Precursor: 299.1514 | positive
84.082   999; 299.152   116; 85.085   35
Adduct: [M+H]+. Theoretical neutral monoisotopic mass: 298.1430. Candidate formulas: C10H24Cl2N6 (+0.6 ppm), C11H21F3N4S (+0.7 ppm), C16H18N4O2 (+3.8 ppm), C13H22N4O2S (-7.5 ppm), C15H22O6 (+8.3 ppm); 29 CHNOPSFCl formulas within 10 ppm. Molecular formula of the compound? C16H18N4O2. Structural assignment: O=C(Nc1ccc(Oc2cnccn2)cc1)C1CCCCN1. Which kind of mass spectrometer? Bruker timsTOF Pro 2. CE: 20/40/60 eV combined. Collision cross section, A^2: 182.9.
